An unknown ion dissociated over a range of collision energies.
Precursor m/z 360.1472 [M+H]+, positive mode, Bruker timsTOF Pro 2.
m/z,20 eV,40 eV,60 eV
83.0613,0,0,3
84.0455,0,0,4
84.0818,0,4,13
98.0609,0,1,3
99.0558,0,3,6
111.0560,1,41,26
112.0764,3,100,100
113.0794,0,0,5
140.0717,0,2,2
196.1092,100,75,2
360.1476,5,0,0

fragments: 112.0764 C6H10NO+, 84.0818 C5H10N+
formula: C17H18FN5O3
smiles: Cc1nnc(C2CN(Cc3nc(-c4ccc(F)cc4)no3)CC(C)O2)o1
